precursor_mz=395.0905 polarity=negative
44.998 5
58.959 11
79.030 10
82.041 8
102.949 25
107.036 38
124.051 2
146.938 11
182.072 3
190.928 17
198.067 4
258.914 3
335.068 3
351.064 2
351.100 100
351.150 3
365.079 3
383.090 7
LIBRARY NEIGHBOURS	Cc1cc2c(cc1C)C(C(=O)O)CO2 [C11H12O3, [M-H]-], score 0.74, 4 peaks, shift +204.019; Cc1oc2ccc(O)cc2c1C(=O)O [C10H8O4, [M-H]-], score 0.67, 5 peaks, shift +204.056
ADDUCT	[M-H]-
NEUTRAL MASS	396.0989
FORMULA	C20H17ClN4O3
FRAGMENTS	351.100 C19H16ClN4O-, 82.041 C3H4N3-, 79.030 C4H3N2-
NAME	I-BET762 carboxylic acid
SMILES	C1(c2ccc(Cl)cc2)=NC(CC(=O)O)c2nnc(C)n2-c2ccc(OC)cc21
INSTRUMENT	Orbitrap ID-X, MSn scans merged into one pseudo-MS2
COLLISION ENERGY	merged NCE 15/20/40/60
